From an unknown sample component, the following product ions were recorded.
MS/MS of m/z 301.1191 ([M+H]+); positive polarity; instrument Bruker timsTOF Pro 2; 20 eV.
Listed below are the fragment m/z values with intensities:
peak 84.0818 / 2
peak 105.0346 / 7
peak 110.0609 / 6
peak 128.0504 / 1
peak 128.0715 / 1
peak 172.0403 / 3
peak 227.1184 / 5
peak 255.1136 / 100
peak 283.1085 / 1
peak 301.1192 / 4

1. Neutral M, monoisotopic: 300.1110
2. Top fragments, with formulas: 255.1136 C15H15N2O2+; 227.1184 C14H15N2O+; 172.0403 C10H6NO2+; 110.0609 C6H8NO+
3. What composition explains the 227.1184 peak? C14H15N2O+
4. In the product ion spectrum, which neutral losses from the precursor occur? CH2O2 (formic acid (or H2O + CO)) to 255.1136
5. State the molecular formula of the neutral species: C16H16N2O4
6. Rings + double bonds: 10
7. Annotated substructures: carboxylic acid; amide; benzene ring; piperidine
8. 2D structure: O=C(O)C1CCCCN1C(=O)c1cc(-c2ccccc2)on1
